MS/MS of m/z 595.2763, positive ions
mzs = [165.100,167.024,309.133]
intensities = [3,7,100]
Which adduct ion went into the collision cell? [2M+Na]+. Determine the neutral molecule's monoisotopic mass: 286.1430. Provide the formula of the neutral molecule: C15H18N4O2. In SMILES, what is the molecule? CC(CN1CCCC1=O)NC(=O)c1cccc2cn[nH]c12. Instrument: Bruker timsTOF Pro 2. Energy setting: 60 eV. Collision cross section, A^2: 233.2.
